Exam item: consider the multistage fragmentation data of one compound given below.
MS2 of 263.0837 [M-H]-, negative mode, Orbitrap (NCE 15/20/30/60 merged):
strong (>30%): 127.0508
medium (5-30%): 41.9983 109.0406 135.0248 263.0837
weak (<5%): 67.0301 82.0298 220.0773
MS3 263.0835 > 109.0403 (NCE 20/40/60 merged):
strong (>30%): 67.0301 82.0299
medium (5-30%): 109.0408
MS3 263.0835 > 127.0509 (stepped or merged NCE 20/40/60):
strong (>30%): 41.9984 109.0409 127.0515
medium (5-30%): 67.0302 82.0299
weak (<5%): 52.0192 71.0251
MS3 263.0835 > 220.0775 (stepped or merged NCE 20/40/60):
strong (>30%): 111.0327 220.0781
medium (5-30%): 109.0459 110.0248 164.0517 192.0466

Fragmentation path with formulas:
C13H12FN2O3- -(C8H7FO2)-> C5H5N2O-
C13H12FN2O3- -(C8H5FO)-> C5H7N2O2-
C13H12FN2O3- -(CHNO)-> C12H11FNO2-
Question: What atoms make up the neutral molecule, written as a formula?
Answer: C13H13FN2O3
Question: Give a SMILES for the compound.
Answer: c1cc(F)ccc1CC(=O)NC1CCC(=O)NC1=O
